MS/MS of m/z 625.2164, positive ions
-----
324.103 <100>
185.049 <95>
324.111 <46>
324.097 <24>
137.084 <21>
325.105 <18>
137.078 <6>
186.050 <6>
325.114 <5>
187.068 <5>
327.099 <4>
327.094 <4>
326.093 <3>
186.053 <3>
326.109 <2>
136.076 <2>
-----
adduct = [2M+Na]+
formula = C14H20FNO3S
smiles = CCCNC(=O)C(C)S(=O)Cc1cc(F)ccc1OC
name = 2-[(5-fluoro-2-methoxyphenyl)methanesulfinyl]-N-propylpropanamide
instrument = Bruker timsTOF Pro 2
collision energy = 20/40/60 eV combined
ccs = 245.6
